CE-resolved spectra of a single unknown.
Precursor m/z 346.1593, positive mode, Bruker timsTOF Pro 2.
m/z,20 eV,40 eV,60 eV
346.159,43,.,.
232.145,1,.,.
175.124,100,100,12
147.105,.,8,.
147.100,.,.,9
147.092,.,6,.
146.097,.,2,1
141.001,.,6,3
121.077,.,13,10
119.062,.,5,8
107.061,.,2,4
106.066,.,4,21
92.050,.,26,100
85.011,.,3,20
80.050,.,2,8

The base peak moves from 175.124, C11H15N2+, at the lowest energy to 92.050, C6H6N+, at the highest.
Adduct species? [M+H]+. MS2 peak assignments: 175.124 C11H15N2+, 121.077 C7H9N2+, 106.066 C7H8N+, 92.050 C6H6N+, 85.011 C4H5S+. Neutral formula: C18H23N3O2S. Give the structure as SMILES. CSc1ccc(C(=O)N(C)C2CCN(Cc3ccncc3)CC2)o1.
